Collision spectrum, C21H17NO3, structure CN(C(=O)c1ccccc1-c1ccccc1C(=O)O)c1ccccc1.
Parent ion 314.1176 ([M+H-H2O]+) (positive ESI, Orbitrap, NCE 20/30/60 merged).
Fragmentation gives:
79.0543	5	C6H7+
95.0494	12	C6H7O+
106.0653	63	C7H8N+
134.0602	100	C8H8NO+
190.0667	3
